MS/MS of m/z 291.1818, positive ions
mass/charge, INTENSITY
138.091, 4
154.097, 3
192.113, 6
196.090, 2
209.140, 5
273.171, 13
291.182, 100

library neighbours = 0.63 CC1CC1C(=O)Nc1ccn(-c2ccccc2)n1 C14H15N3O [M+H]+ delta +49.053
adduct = [M+H]+
candidate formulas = C15H22N4O2 (+0.9 ppm), C8H22N10S (-1.5 ppm), C12H23FN4O3 (-3.1 ppm), C10H23ClN8 (+3.8 ppm); 6 CHNOPSFCl formulas within 5 ppm
formula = C15H22N4O2
smiles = Cc1nccc(NC2COCCC2NC(=O)C2CC2C)n1
name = 2-methyl-N-[(3S,4S)-3-[(2-methylpyrimidin-4-yl)amino]oxan-4-yl]cyclopropane-1-carboxamide
instrument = Orbitrap ID-X
collision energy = 20% (normalized)
